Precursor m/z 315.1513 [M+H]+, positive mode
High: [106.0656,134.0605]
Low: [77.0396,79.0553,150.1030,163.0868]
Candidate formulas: C18H19FN2O2 (+3.1 ppm), C10H18N8O4 (-3.4 ppm), C14H25ClF2O3 (-6.4 ppm), C13H22N4O3S (+8.8 ppm); 41 CHNOPSFCl formulas within 10 ppm
Which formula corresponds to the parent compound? C18H19FN2O2
Note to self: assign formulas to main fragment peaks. 134.0605 C8H8NO+; 106.0656 C7H8N+
Output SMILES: NC(=O)c1ccc(CN2CCC(Oc3ccc(F)cc3)C2)cc1
MS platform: Bruker timsTOF Pro 2
Which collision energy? 40 eV
Collision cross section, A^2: 178.7
